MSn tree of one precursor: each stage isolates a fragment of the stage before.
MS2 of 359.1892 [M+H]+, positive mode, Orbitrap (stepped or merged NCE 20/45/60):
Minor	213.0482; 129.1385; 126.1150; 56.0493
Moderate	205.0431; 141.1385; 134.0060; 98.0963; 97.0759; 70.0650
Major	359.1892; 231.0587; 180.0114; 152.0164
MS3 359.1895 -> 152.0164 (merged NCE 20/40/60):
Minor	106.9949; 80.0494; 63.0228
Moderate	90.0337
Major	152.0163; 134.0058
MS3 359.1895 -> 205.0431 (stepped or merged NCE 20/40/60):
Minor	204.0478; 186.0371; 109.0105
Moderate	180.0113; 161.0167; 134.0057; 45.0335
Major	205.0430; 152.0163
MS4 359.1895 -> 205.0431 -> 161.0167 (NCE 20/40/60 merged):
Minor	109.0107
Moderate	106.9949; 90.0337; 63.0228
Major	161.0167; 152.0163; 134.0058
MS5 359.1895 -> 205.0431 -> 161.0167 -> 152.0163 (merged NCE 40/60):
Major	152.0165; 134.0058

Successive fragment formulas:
C19H27N4OS+ -(C9H18N2)-> C10H9N2OS+ -(C2H4O)-> C8H5N2S+
{"formula": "C19H26N4OS", "smiles": "CC(C)N1CCN(C2CCN(C(=O)c3nccc4ccsc34)C2)CC1"}
